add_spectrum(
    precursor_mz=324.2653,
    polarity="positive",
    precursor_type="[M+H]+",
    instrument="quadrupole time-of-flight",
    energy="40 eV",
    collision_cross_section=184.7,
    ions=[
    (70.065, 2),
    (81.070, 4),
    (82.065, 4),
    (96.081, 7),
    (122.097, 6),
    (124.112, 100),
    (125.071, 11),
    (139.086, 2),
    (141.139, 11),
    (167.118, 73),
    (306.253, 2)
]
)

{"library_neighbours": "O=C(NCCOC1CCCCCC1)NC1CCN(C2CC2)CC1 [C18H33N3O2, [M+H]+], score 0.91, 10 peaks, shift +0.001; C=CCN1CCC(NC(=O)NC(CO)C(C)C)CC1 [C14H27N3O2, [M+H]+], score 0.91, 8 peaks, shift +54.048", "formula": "C18H33N3O2", "precursor_ion": "C18H34N3O2+", "smiles": "N(C(=O)NCC(C)(O)C1CCCCC1)C1CCN(CC=C)CC1", "name": "1-(2-cyclohexyl-2-hydroxypropyl)-3-[1-(prop-2-en-1-yl)piperidin-4-yl]urea"}
